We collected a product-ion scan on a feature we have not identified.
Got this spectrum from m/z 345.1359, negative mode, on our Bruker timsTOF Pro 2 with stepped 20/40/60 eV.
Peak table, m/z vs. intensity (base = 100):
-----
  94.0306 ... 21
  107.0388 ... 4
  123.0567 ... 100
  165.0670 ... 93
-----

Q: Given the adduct [M-H]-, what is the neutral mass? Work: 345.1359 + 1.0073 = 346.1432 Da.
72 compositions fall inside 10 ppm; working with C17H19FN4O3 (-2.7 ppm; RDBE 10).
Consistent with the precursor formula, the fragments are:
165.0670 C8H9N2O2-, loss of C9H9FN2O
123.0567 C6H7N2O-, loss of C11H11FN2O2
Fragment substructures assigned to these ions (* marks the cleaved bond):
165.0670 *Oc1ccnc(CNC(C)=O)c1
123.0567 *NCc1cc(O*)ccn1
Final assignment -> N-[(4-{[1-(4-fluoro-1H-pyrrole-2-carbonyl)pyrrolidin-3-yl]oxy}pyridin-2-yl)methyl]acetamide, C17H19FN4O3, CC(=O)NCc1cc(OC2CCN(C(=O)c3cc(F)c[nH]3)C2)ccn1
FYI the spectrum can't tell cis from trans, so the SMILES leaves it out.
